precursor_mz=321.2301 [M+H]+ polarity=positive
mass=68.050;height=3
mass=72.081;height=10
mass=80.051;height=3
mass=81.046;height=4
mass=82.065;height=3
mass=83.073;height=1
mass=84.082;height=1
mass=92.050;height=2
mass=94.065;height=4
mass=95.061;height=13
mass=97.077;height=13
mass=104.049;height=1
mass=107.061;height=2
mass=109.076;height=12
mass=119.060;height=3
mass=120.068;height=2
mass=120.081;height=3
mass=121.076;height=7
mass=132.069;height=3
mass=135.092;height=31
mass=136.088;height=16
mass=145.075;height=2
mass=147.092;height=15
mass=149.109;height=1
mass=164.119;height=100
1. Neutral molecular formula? C17H28N4O2
2. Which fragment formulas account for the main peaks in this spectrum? 164.119 C9H14N3+, 147.092 C9H11N2+, 136.088 C7H10N3+, 135.092 C8H11N2+, 95.061 C5H7N2+
3. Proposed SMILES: COCCC(=O)N1CCCC(c2[nH]ncc2CN2CCCC2)C1
4. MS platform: Bruker timsTOF Pro 2
5. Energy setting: 60 eV
